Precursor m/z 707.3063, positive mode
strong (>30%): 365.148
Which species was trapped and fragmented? [2M+Na]+
Neutral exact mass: 342.1580
Which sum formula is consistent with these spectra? C19H22N2O4
Identify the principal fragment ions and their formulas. 365.148 C19H22N2NaO4+
Instrument: Bruker timsTOF Pro 2
Collision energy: 20 eV
CCS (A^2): 255.2
